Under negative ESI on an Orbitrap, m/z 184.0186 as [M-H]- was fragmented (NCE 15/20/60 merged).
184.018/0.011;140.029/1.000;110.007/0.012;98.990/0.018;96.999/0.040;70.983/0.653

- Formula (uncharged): C6H7N3O2S
- Which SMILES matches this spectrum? O=C(O)C1CSc2cnnn2C1
